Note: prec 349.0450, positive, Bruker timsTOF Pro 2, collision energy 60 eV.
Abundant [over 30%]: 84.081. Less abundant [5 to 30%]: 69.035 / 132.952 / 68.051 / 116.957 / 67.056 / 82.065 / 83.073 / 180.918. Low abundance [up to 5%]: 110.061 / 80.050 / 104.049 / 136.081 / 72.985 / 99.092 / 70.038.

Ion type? [M+H]+. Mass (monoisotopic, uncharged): 348.0369. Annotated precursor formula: C13H18ClN2O3S2+. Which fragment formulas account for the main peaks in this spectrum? 84.081 C5H10N+; 69.035 C4H5O+; 68.051 C4H6N+. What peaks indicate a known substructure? 84.081 = tetrahydropyridinium (piperidine type). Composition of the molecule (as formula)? C13H17ClN2O3S2. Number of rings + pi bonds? 6. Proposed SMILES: O=C(C1CC1)N1CCC(NS(=O)(=O)c2sccc2Cl)CC1. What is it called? 3-chloro-N-(1-cyclopropanecarbonylpiperidin-4-yl)thiophene-2-sulfonamide.
